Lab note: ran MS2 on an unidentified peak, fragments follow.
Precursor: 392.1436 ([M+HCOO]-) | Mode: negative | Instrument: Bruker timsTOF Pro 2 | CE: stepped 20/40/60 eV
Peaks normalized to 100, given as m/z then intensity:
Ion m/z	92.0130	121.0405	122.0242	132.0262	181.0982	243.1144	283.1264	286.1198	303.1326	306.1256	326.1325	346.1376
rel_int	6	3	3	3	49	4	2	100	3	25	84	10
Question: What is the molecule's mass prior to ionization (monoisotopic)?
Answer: 347.1457
Question: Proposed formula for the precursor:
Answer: C16H21F3N3O5-
Question: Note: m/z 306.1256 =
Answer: C15H17FN3O3-
Question: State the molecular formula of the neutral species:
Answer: C15H20F3N3O3
Question: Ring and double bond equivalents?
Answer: 6
Question: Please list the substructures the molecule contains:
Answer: amide; pyrrolidine; trifluoromethyl
Question: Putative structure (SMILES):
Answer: CCC(CC)c1cc(C(=O)N2CC(C(N)=O)C(C(F)(F)F)C2)on1
